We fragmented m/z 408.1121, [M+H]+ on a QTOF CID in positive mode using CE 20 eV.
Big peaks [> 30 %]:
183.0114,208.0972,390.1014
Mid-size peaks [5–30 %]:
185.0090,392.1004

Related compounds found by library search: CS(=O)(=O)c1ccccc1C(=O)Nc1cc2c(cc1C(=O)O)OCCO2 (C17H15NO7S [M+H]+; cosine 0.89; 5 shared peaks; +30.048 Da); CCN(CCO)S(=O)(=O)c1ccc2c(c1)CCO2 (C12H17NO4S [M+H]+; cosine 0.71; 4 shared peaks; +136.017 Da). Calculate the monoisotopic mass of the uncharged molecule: 407.1039. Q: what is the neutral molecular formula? C19H21NO7S. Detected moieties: carboxylic acid, amide, sulfone, benzene ring. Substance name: 4,5-diethoxy-2-(2-methanesulfonylbenzamido)benzoic acid. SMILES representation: c1cccc(S(C)(=O)=O)c1C(=O)Nc1cc(OCC)c(OCC)cc1C(=O)O.
